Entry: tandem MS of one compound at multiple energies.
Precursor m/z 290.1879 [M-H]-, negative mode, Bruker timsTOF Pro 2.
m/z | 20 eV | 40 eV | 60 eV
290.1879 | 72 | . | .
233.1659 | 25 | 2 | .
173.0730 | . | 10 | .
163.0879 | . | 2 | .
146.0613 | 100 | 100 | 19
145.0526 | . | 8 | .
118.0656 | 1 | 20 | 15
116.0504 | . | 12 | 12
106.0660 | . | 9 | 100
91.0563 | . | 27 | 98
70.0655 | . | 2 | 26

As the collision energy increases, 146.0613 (C9H8NO-) gives way to 106.0660 (C7H8N-) as the dominant ion.
- Exercise: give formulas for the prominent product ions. 233.1659 C14H21N2O-, 173.0730 C10H9N2O-, 146.0613 C9H8NO-, 118.0656 C8H8N-, 116.0504 C8H6N-, 106.0660 C7H8N-, 91.0563 C7H7-, 70.0655 C4H8N-
- Provide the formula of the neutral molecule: C16H25N3O2
- Propose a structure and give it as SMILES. CCC(C)(C)NC(=O)CNc1cccc(C)c1C(=O)NC
